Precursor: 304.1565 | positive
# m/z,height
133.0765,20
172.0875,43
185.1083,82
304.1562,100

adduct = [M+H]+
formula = C18H17N5
fragments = 185.1083 C12H13N2+; 172.0875 C10H10N3+; 133.0765 C8H9N2+
smiles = Cc1ccc2[nH]c(C3CCCN3c3ccc(C#N)cn3)nc2c1
name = 6-[2-(5-methyl-1H-1,3-benzodiazol-2-yl)pyrrolidin-1-yl]pyridine-3-carbonitrile
instrument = Bruker timsTOF Pro 2
collision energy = 20 eV
ccs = 177.7
